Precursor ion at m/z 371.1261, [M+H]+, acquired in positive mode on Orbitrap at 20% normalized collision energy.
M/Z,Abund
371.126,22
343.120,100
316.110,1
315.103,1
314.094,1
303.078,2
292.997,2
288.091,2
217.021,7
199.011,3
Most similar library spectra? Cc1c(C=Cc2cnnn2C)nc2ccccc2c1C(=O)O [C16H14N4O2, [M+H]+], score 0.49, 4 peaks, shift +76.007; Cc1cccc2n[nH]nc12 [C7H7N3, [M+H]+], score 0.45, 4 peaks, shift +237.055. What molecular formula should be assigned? C17H15FN6O3. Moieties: alcohol, carbamate, benzene ring, pyridine, aryl fluoride. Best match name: Tedizolid. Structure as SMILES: n1nc(-c2ccc(-c3ccc(N4CC(CO)OC4=O)cc3F)cn2)nn1C.
